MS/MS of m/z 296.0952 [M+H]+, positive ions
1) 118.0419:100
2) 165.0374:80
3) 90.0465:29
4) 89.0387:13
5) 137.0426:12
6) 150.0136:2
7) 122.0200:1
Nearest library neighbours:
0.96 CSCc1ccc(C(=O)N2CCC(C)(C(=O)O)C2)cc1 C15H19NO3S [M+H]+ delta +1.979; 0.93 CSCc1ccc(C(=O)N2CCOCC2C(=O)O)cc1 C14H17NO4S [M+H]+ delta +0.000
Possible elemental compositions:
C14H17NO4S (+0.3 ppm), C13H15FN3O2P (-2.3 ppm), C9H18ClN5O2S (+3.2 ppm), C18H9N5 (+7.2 ppm); 36 CHNOPSFCl formulas within 10 ppm
Proposed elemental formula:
C14H17NO4S
What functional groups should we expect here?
carboxylic acid; amide; thioether; benzene ring; morpholine
Propose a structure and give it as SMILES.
C1(C(=O)O)CN(C(=O)c2ccc(CSC)cc2)CCO1
Instrument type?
Bruker timsTOF Pro 2
Collision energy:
40 eV
Collision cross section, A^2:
168.0
